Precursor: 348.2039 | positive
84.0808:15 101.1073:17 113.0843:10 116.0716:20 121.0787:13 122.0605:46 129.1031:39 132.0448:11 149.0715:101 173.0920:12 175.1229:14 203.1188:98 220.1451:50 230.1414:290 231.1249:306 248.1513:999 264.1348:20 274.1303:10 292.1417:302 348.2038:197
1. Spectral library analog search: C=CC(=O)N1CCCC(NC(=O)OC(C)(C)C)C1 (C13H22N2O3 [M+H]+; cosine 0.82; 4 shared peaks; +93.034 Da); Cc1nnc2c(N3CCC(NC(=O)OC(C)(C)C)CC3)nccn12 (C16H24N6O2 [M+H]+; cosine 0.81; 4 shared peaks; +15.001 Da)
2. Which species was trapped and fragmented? [M+H]+
3. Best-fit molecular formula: C17H25N5O3
4. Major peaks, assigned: 292.1417 C13H18N5O3+, 248.1513 C12H18N5O+, 231.1249 C12H15N4O+, 230.1414 C12H16N5+, 129.1031 C6H13N2O+
5. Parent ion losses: C4H8 (butene) to 292.1417; C5H8O2 (a Boc group, as isobutene + CO2) to 248.1513
6. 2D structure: c1cccc2nnn(CC(=O)NC(C)(C)CNC(=O)OC(C)(C)C)c12
7. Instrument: Bruker timsTOF Pro 2
8. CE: 20 eV
